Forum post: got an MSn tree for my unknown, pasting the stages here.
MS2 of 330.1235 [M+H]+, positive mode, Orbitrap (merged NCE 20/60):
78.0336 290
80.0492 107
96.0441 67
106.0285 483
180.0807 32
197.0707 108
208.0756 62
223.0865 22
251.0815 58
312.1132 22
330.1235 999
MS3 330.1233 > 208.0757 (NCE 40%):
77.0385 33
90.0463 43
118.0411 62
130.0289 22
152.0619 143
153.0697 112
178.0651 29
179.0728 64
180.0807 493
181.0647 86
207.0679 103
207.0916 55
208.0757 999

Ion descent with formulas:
C20H16N3O2+ -(C6H6N2O)-> C14H10NO+
Question: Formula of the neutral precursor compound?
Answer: C20H15N3O2
Question: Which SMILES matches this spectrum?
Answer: O=C(Nc1ccc(N2Cc3ccccc3C2=O)cc1)c1cccnc1
